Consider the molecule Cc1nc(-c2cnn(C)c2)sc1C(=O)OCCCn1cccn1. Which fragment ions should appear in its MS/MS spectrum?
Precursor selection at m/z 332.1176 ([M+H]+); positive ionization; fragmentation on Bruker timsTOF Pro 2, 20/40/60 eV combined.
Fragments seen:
| MZ | intensity | label |
| ----- | ----- | ----- |
| 206.039 | 10 | C9H8N3OS+ |
| 180.059 | 3 | C8H10N3S+ |
| 178.044 | 4 | C8H8N3S+ |
| 109.077 | 100 | C6H9N2+ |
| 81.045 | 10 | C4H5N2+ |
CCS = 176.2
